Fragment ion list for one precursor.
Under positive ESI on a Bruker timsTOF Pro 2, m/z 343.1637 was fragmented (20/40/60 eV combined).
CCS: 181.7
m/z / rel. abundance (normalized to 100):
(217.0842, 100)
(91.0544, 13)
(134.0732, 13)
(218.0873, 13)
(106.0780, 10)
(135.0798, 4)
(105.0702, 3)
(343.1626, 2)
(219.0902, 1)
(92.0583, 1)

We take [M+H]+, so the intact neutral weighs 343.1637 - 1.0073 = 342.1564 Da.
57 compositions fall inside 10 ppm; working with C17H21F3N2O2 (+2.7 ppm; RDBE 7).
Top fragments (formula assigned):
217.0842 C11H12F3O+, loss of C6H10N2O
106.0780 C8H10+, loss of C9H12F3N2O2
91.0544 C7H7+, loss of C10H15F3N2O2; benzyl/tropylium
Cleaved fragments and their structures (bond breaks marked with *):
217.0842 *Cc1cc(C)c(OCC(F)(F)F)c(C)c1
106.0780 *c1cc(C)c(*)c(C)c1
We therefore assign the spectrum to N(C)(CC(=O)NCC#C)Cc1cc(C)c(OCC(F)(F)F)c(C)c1, a compound of formula C17H21F3N2O2.
